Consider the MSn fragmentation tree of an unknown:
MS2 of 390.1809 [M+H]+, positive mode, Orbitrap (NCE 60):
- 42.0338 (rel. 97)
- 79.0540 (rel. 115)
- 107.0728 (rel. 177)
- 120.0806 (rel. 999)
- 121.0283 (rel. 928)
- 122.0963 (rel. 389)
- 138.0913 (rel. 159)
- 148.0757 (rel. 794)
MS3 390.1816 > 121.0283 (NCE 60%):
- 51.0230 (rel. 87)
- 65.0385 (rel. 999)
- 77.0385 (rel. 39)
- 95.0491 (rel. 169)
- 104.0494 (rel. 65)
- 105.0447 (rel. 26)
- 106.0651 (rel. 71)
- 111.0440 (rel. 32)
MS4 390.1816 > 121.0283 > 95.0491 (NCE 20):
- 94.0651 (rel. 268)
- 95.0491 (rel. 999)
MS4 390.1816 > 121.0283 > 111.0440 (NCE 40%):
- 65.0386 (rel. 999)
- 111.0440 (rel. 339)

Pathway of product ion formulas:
C23H24N3O3+ -(C16H19N3O)-> C7H5O2+
Question: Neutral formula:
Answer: C23H23N3O3
Question: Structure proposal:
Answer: c1(NC(=O)c2cccc(N(C)C)c2)ccc(C)c(NC(=O)c2ccc(O)cc2)c1
